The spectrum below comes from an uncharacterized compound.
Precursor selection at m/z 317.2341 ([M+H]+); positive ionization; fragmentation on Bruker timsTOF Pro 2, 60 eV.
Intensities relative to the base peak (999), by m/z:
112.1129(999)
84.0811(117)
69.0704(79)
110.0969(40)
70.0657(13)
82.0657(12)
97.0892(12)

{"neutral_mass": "316.2263", "precursor_ion": "C18H29N4O+", "fragments": "112.1129 C7H14N+; 84.0811 C5H10N+; 69.0704 C5H9+", "diagnostic_ions": "84.0811 = tetrahydropyridinium (piperidine type)", "formula": "C18H28N4O", "rdbe": "7", "groups": "amide; tertiary amine; piperidine; pyrrolidine; pyrazole", "smiles": "O=C(c1cnn(CCN2CCCCC2)c1)N1CC2CCCC2C1"}
